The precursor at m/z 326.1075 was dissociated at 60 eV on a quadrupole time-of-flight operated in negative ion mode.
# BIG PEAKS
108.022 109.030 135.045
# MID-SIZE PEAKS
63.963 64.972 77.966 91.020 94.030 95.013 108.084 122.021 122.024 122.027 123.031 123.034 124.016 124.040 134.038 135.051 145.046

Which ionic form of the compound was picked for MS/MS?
[M-H]-
Give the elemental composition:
C15H21NO5S
Structure, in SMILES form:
O=S(=O)(NC1CCCC(CO)C1)c1cccc2c1OCCO2
